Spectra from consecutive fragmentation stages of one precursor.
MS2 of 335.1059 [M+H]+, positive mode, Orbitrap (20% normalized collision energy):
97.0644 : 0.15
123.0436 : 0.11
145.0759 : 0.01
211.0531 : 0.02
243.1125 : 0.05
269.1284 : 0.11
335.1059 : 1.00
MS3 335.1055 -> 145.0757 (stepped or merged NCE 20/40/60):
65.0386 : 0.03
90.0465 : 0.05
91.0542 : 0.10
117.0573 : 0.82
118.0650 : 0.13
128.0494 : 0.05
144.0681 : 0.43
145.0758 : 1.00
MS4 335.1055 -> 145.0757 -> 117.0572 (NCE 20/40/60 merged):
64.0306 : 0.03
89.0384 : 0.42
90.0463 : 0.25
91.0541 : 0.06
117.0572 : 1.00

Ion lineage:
C16H19N2O4S+ -(C7H10O4S)-> C9H9N2+ -(CH2N)-> C8H7N+
1. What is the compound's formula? C16H18N2O4S
2. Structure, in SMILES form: Cc1cc(C(=O)Nc2ccc(N3CCCS3(=O)=O)cc2)c(C)o1
